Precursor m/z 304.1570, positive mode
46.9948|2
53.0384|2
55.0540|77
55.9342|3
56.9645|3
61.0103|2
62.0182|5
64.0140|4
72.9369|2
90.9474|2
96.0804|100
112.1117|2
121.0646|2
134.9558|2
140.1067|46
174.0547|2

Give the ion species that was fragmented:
[M+H]+
Write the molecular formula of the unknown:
C14H25NO4S
Assigned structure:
O=C(O)CCC1CCCN(S(=O)(=O)CCC2CCC2)C1
Instrument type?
Orbitrap ID-X
Energy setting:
NCE 60%
